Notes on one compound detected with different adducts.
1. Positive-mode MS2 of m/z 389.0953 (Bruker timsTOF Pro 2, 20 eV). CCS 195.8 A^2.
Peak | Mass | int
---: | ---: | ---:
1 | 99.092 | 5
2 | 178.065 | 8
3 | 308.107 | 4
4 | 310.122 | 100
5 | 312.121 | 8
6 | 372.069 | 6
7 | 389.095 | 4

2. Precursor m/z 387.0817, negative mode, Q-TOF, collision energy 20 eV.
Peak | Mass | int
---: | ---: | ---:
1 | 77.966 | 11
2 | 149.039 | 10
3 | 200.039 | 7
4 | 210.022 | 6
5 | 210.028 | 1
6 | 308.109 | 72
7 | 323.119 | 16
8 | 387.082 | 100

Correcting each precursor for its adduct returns 388.0880 from 389.0953 as [M+H]+; 388.0890 from 387.0817 as [M-H]-.
FORMULA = C14H20N4O5S2
FRAGMENTS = from the [M-H]- precursor, 308.109 C14H18N3O3S-; 210.022 C9H8NO3S-; 149.039 C4H9N2O2S-; 77.966 NO2S-
SMILES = c12ccc(S(=O)(=O)CC)cc1nc(CN1CCN(S(N)(=O)=O)CC1)o2
NAME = 4-{[5-(ethanesulfonyl)-1,3-benzoxazol-2-yl]methyl}piperazine-1-sulfonamide
